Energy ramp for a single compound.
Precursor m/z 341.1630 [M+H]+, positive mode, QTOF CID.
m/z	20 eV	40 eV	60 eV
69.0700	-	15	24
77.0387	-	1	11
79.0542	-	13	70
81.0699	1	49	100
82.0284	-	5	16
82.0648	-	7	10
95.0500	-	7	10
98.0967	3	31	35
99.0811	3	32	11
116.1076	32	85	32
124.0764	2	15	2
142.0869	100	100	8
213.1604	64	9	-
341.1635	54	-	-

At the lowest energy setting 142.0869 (C7H12NO2+) is the base peak; at the highest, 81.0699 (C6H9+) is.
Question: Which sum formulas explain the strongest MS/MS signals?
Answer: 213.1604 C11H21N2O2+; 142.0869 C7H12NO2+; 124.0764 C7H10NO+; 116.1076 C6H14NO+; 99.0811 C6H11O+; 98.0967 C6H12N+; 95.0500 C6H7O+; 82.0284 C4H4NO+
Question: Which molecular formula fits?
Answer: C17H25ClN2O3
Question: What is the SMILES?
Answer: c1(Cl)ccccc1OC(CC)CNC(=O)N1CCC(CO)CC1
